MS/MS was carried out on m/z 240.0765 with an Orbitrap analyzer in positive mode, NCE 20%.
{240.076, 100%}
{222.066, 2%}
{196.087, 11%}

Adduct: [M+H]+
Candidate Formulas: C13H9N3O2 (-1.1 ppm), C10H13ClF3N (+1.5 ppm), C5H11ClFN7O (-2.3 ppm), C8H9F4N3O (+4.4 ppm), C8H12F3N3S (-4.9 ppm); 6 CHNOPSFCl formulas within 5 ppm
Formula: C13H9N3O2
Fragments: 196.087 C12H10N3+
Smiles: O=C(O)c1cccnc1-n1cnc2ccccc21
